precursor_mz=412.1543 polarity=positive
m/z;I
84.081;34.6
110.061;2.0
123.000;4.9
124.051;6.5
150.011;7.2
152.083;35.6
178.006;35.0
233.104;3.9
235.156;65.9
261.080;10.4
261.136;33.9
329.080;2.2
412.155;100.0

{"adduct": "[M+H]+", "formula": "C21H22ClN5O2", "precursor_ion": "C21H23ClN5O2+", "fragments": "261.080 C14H14ClN2O+, 235.156 C12H19N4O+, 233.104 C11H13N4O2+, 178.006 C9H5ClNO+, 152.083 C7H10N3O+, 150.011 C8H5ClN+, 124.051 C5H6N3O+, 84.081 C5H10N+", "diagnostic_ions": "84.081 = tetrahydropyridinium (piperidine type)", "smiles": "O=C(c1cc2ccc(Cl)cc2[nH]1)N1CCCC(n2ncc(N3CCC3)cc2=O)C1", "name": "5-(azetidin-1-yl)-2-[1-(6-chloro-1H-indole-2-carbonyl)piperidin-3-yl]-2,3-dihydropyridazin-3-one", "instrument": "Bruker timsTOF Pro 2", "collision_energy": "20/40/60 eV combined", "ccs": "201.7"}
